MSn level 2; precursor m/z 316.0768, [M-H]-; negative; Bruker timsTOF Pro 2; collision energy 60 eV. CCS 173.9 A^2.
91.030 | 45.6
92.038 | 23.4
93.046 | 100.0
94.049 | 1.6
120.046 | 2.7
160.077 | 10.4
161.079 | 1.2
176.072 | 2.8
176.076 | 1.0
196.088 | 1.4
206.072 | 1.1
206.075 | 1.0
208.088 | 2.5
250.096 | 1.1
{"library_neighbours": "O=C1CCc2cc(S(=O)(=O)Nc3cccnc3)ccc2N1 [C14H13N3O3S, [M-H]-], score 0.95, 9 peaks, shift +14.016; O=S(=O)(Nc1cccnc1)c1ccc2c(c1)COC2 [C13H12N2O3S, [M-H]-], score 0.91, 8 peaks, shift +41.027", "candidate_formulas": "C15H15N3O3S (+2.1 ppm), C12H19ClF3NOS (+4.0 ppm), C9H16N7O2PS (+5.3 ppm), C11H21ClFNO4S (-7.3 ppm), C9H15ClF3N5O2 (-8.1 ppm); 59 CHNOPSFCl formulas within 10 ppm", "formula": "C15H15N3O3S", "smiles": "O=C1CCCc2cc(S(=O)(=O)Nc3cccnc3)ccc2N1"}
